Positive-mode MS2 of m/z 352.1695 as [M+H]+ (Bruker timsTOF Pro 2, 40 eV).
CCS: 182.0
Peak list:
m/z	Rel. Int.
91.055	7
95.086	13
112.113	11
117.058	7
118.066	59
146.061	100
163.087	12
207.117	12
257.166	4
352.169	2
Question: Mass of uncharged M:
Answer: 351.1617
Question: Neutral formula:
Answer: C17H25N3O3S
Question: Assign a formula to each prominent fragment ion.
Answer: 146.061 C9H8NO+; 118.066 C8H8N+; 95.086 C7H11+
Question: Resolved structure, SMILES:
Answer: CS(=O)(=O)NC1CCCCC1CNC(=O)C1CC1c1cccnc1
